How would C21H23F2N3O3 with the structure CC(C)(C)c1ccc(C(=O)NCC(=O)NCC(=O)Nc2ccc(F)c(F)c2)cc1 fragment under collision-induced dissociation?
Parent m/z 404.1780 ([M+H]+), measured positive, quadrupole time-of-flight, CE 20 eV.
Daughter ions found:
161.0965 [533],
187.0682 [106],
190.1226 [61],
218.1180 [1000],
275.1398 [56]
